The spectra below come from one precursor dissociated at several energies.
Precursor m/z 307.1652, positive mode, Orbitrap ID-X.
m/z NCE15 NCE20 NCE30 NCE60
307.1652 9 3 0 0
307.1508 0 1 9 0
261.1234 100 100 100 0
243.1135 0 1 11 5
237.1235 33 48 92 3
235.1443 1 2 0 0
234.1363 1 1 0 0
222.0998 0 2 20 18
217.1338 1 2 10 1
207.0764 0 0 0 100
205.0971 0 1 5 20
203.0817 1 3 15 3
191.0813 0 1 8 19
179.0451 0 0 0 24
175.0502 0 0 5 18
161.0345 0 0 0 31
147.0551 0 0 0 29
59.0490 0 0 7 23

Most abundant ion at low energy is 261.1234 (C14H17N2O3+); at high energy it is 207.0764 (C10H11N2O3+).
adduct: [M+H]+
formula: C16H22N2O4
smiles: CCOC(=O)Nc1ccc2c(c1)N(CC)C(=O)C(C)(C)CO2
